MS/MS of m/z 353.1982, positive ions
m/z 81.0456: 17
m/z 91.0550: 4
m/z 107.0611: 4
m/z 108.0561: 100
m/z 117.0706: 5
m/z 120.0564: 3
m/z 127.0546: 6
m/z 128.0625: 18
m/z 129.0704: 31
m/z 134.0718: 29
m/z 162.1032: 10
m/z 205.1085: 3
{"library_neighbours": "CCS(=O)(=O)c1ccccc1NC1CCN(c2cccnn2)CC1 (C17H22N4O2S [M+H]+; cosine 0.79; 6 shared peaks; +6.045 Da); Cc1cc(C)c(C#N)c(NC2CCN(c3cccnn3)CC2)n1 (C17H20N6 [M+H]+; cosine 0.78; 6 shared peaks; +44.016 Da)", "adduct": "[M+H]+", "neutral_mass": "352.1899", "candidate_formulas": "C17H33FO2S2 (+0.9 ppm), C20H24N4O2 (+2.8 ppm), C15H25ClN8 (+5.3 ppm); 39 CHNOPSFCl formulas within 10 ppm", "formula": "C20H24N4O2", "precursor_ion": "C20H25N4O2+", "fragments": "134.0718 C7H8N3+, 129.0704 C10H9+, 128.0625 C10H8+, 108.0561 C5H6N3+, 81.0456 C4H5N2+", "smiles": "O=C(NC1CCN(c2cccnn2)CC1)C1(O)CCc2ccccc2C1", "instrument": "Bruker timsTOF Pro 2", "collision_energy": "60 eV", "ccs": "185.2"}
